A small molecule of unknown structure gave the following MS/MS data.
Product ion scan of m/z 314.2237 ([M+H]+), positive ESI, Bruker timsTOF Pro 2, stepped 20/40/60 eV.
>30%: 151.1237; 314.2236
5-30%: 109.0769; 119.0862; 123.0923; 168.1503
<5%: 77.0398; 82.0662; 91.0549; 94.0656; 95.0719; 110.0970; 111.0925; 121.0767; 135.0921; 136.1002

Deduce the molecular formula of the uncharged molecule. C19H27N3O
Name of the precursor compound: 2-(2,5-dimethylphenyl)-N-[1-(1,3,5-trimethyl-1H-pyrazol-4-yl)propan-2-yl]acetamide
2D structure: Cc1ccc(C)c(CC(=O)NC(C)Cc2c(C)nn(C)c2C)c1
